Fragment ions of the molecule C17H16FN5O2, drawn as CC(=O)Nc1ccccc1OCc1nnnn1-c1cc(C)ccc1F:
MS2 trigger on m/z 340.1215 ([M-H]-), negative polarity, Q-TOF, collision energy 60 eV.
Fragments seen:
124.057|1.000
108.045|0.435
149.052|0.147
134.024|0.118
104.050|0.118
107.037|0.092
93.034|0.061
103.042|0.058
